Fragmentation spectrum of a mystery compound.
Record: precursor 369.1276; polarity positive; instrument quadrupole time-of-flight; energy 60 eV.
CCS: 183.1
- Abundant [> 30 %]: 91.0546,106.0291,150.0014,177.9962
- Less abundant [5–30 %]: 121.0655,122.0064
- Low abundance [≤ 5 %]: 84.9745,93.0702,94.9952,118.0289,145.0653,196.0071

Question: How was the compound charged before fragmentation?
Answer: [M+H]+
Question: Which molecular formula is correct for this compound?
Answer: C20H20N2O3S
Question: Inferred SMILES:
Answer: COc1ccccc1CC1CCCN1C(=O)c1csc(-c2ccoc2)n1
Question: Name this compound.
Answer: 2-(furan-3-yl)-4-{2-[(2-methoxyphenyl)methyl]pyrrolidine-1-carbonyl}-1,3-thiazole
